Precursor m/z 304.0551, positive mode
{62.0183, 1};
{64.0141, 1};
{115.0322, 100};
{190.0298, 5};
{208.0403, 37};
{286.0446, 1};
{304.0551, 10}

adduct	[M+H]+
candidate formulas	C14H10FN3O2S (+0.2 ppm), C6H12ClF2N7OS (-0.8 ppm), C12H12F2NO4P (+2.1 ppm); 27 CHNOPSFCl formulas within 5 ppm
formula	C14H10FN3O2S
smiles	Cc1cnc(NC(=O)c2c[nH]c3c(F)cccc3c2=O)s1
instrument	Orbitrap ID-X
collision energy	NCE 30%
